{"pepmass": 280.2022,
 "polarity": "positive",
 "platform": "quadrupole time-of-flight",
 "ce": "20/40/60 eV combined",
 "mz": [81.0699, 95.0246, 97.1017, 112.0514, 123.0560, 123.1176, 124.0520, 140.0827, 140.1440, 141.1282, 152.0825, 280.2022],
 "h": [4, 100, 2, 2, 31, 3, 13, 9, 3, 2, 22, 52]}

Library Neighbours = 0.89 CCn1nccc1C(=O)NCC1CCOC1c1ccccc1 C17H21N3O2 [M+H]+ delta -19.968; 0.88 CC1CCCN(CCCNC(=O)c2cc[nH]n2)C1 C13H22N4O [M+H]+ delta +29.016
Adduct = [M+H]+
Neutral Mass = 279.1947
Candidate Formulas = C15H25N3O2 (+0.9 ppm), C8H25N9S (-1.6 ppm), C8H22FN9O (+6.4 ppm); 8 CHNOPSFCl formulas within 10 ppm
Formula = C15H25N3O2
Fragments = 152.0825 C7H10N3O+, 123.0560 C6H7N2O+, 95.0246 C4H3N2O+
Rdbe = 5
Smiles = CCn1nccc1C(=O)NCC1CCOC1C(C)(C)C
